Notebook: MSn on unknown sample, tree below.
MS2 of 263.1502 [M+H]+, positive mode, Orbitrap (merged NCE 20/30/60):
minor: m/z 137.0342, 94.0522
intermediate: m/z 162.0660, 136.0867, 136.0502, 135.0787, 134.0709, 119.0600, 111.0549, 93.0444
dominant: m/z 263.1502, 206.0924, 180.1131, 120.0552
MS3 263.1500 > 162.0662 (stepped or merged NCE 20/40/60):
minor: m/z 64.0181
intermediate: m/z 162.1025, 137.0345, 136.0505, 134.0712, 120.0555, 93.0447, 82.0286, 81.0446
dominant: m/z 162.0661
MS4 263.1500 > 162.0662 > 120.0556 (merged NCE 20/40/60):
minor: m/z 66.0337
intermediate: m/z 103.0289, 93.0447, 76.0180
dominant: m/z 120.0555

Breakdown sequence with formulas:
C13H19N4O2+ -(C5H11NO)-> C8H8N3O+ -(C2H2O)-> C6H6N3+
Elemental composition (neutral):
C13H18N4O2
In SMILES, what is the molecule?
O=C(Nc1cccnc1N1CCOCC1)NC1CC1
